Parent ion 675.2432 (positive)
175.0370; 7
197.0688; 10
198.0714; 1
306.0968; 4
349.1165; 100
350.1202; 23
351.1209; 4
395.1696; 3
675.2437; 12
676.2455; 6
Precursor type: [2M+Na]+
Neutral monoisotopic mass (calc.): 326.1267
Molecular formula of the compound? C18H18N2O4
Annotate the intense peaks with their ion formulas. 349.1165 C18H18N2NaO4+, 197.0688 C10H10N2NaO+, 175.0370 C8H8NaO3+
Candidate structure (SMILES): C1C=CCC(C(=O)O)C1C(=O)Nc1ccc2oc(C3CC3)nc2c1
Instrument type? Bruker timsTOF Pro 2
Collision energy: 20/40/60 eV combined
Collision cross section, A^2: 261.8
